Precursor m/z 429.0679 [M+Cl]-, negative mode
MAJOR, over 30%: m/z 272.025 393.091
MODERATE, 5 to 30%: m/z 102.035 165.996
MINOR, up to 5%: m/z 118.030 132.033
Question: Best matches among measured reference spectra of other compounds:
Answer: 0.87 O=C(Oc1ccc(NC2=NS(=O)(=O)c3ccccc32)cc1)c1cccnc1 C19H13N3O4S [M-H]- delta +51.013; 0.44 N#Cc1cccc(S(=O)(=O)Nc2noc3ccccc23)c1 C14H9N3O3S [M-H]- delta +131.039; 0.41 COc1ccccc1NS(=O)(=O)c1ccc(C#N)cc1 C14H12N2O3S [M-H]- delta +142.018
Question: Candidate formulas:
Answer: C21H18N2O4S (-0.6 ppm), C16H19ClN6O2S (+1.6 ppm), C14H21ClFN4O4P (+3.0 ppm), C15H20ClF5O4 (+3.7 ppm), C21H21ClF2OS (+3.9 ppm); 99 CHNOPSFCl formulas within 5 ppm
Question: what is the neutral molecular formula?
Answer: C21H18N2O4S
Question: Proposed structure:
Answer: COc1ccc(CN(C2=NS(=O)(=O)c3ccccc32)c2ccc(O)cc2)cc1
Question: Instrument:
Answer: Orbitrap ID-X, MSn scans merged into one pseudo-MS2
Question: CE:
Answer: NCE 15/20/40/60 merged
